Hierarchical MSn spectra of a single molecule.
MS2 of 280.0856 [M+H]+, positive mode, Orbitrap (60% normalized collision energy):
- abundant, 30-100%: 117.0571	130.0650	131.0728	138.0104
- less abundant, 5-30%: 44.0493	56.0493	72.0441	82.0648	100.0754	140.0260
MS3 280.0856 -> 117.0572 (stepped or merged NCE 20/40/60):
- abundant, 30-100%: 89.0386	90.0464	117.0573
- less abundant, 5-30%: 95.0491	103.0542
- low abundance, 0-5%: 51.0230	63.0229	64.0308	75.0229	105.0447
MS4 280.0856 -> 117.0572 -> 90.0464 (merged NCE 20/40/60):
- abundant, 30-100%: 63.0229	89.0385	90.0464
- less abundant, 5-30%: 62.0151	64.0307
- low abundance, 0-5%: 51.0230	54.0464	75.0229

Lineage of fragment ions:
C13H15ClN3O2+ -(C5H8ClN2O2)-> C8H7N+ -(CHN)-> C7H6+
MolecularFormula:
C13H14ClN3O2
Molecular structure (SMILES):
N1(c2ccc(Cl)cc2)CC(N2CCOCC2)=NC1=O
Exam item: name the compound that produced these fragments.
Imepitoin
